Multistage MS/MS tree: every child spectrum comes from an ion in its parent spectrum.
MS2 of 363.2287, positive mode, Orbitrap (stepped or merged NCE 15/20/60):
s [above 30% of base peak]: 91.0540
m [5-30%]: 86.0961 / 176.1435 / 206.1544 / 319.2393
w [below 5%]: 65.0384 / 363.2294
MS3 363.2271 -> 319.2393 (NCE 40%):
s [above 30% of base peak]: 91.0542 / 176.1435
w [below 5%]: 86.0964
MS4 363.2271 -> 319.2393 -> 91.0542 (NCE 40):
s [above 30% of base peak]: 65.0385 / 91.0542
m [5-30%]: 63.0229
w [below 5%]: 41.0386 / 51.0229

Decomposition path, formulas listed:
C20H31N2O4+ -(CO2)-> C19H31N2O2+ -(C12H24N2O2)-> C7H7+
1. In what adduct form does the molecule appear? [M+H]+
2. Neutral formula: C20H30N2O4
3. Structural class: Benzenoids / Benzene and substituted derivatives
4. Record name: calpeptin
5. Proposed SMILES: C(=O)(NC(C=O)CCCC)C(CC(C)C)NC(=O)OCc1ccccc1
